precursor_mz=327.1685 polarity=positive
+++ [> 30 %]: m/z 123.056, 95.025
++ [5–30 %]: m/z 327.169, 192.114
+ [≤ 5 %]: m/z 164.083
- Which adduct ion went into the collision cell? [M+H]+
- Exact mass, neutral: 326.1604
- Formula: C15H18N8O
- Fragment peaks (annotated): 192.114 C10H14N3O+, 123.056 C6H7N2O+, 95.025 C4H3N2O+
- Can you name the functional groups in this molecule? amide, piperazine, pyrazole
- Annotated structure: CCn1cc(C(=O)N2CCN(c3cncc4ncnn34)CC2)cn1
- Instrument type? Bruker timsTOF Pro 2
- Collision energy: 20/40/60 eV combined
- CCS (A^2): 181.8
